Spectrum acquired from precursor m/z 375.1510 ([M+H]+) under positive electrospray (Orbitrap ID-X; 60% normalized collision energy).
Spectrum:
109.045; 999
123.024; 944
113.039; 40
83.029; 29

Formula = C20H20F2N2O3
Fragments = 123.024 C7H4FO+, 109.045 C7H6F+
Diagnostic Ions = 109.045 = fluorobenzyl
Smiles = O=C(NOCc1ccc(F)cc1)C1CCCN(C(=O)c2ccc(F)cc2)C1
